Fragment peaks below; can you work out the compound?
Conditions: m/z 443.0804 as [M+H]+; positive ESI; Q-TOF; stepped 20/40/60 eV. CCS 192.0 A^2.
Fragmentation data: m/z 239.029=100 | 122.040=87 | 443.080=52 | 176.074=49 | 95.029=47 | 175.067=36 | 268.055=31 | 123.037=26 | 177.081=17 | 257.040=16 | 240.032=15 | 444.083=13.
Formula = C18H14F4N4O3S
Name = 2-[1-(4-fluorophenyl)-5-methyl-1H-pyrazole-4-sulfonamido]-N-(2,3,4-trifluorophenyl)acetamide
Smiles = Cc1c(S(=O)(=O)NCC(=O)Nc2ccc(F)c(F)c2F)cnn1-c1ccc(F)cc1
